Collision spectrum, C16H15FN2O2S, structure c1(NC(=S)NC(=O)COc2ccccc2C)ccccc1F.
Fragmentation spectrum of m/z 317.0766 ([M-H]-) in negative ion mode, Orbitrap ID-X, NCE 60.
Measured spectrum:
{"productMz": [44.998, 106.066, 107.050, 135.036],
 "int": [77, 965, 1000, 299],
 "annotation": ["", "C7H8N-", "C7H7O-", ""]}
